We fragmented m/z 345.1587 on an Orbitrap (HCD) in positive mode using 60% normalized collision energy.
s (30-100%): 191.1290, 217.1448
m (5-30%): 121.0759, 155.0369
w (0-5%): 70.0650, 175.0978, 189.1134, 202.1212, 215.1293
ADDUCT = [M+H]+
FORMULA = C17H21ClN6
FRAGMENTS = 217.1448 C12H17N4+, 191.1290 C10H15N4+, 121.0759 C7H9N2+
DIAGNOSTIC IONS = 70.0650 = pyrrolinium (proline/pyrrolidine immonium)
RDBE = 10
GROUPS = pyridine, piperazine, pyrrolidine, pyrimidine, aryl chloride
NAME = 4-[4-(3-CHLOROPYRIDIN-4-YL)PIPERAZIN-1-YL]-6-(PYRROLIDIN-1-YL)PYRIMIDINE
SMILES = c1c(N2CCCC2)ncnc1N1CCN(c2ccncc2Cl)CC1
